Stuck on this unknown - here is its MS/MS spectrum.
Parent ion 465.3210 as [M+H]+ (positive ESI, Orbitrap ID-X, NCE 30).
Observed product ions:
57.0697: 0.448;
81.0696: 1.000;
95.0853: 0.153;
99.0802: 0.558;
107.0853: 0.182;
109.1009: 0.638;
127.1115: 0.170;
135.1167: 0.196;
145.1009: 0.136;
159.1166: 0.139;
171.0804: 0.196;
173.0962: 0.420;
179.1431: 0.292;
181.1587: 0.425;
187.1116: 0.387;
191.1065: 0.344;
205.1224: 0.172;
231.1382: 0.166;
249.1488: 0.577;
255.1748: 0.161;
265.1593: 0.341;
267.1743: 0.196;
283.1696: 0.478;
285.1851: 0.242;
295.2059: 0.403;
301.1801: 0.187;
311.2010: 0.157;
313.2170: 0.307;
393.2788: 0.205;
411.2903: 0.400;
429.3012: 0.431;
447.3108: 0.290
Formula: C27H44O6
Groups: ketone; alcohol; steroid-type tetracycle
Name: Ponasterone A
Smiles: CC(C)CCC(O)C(C)(O)C1CCC2(O)C3=CC(=O)C4CC(O)C(O)CC4(C)C3CCC12C
